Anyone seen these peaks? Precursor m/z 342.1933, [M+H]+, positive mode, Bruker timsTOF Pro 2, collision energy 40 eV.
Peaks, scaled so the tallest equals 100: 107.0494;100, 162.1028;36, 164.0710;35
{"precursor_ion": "C18H24N5O2+", "fragments": "164.0710 C9H10NO2+; 162.1028 C9H12N3+; 107.0494 C7H7O+", "formula": "C18H23N5O2", "rdbe": "10", "groups": "amide; secondary amine; aniline nitrogen; benzene ring; pyrrolidine", "smiles": "NC(=O)COc1ccc(CNCC2CCCN2c2cccnn2)cc1", "name": "2-{4-[({[1-(pyridazin-3-yl)pyrrolidin-2-yl]methyl}amino)methyl]phenoxy}acetamide"}
